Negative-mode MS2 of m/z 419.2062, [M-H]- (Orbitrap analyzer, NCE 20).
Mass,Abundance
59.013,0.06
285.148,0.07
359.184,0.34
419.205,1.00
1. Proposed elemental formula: C23H32O7
2. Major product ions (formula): 359.184 C21H27O5-, 285.148 C18H21O3-, 59.013 C2H3O2-
3. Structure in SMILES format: COC(=O)C1(C)CCC(O)C2(C)c3c(O)cc(C(C)C)cc3C(O)C(OC(C)=O)C12
